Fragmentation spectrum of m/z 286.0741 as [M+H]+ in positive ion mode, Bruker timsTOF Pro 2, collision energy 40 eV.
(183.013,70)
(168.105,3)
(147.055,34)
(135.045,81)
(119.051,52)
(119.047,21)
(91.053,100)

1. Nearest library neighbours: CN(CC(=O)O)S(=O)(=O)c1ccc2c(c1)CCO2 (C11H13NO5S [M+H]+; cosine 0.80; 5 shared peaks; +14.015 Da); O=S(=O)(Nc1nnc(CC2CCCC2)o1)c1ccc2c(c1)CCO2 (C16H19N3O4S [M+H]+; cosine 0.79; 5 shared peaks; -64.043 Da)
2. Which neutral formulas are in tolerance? C12H15NO5S (-0.9 ppm), C9H13F2NO7 (+2.9 ppm), C9H17Cl2N3O3 (+7.5 ppm), C10H12FN5O2S (-9.6 ppm); 34 CHNOPSFCl formulas within 10 ppm
3. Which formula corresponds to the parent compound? C12H15NO5S
4. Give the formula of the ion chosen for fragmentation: C12H16NO5S+
5. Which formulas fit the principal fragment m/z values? 183.013 C8H7O3S+
6. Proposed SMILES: CC(C(=O)O)N(C)S(=O)(=O)c1ccc2c(c1)CCO2
